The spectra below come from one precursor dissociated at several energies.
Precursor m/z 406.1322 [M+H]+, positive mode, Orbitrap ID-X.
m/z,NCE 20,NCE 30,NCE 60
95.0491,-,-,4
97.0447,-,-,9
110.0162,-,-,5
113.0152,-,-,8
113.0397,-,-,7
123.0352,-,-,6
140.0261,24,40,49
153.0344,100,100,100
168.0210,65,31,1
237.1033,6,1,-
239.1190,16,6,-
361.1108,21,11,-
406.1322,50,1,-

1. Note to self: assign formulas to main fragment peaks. 361.1108 C19H19ClFN2O2+, 239.1190 C12H16FN2O2+, 168.0210 C8H7ClNO+, 153.0344 C8H6FO2+, 140.0261 C7H7ClN+
2. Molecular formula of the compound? C20H21ClFN3O3
3. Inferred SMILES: COc1ccc(F)cc1C(=O)N1CCN(C(C(N)=O)c2ccc(Cl)cc2)CC1
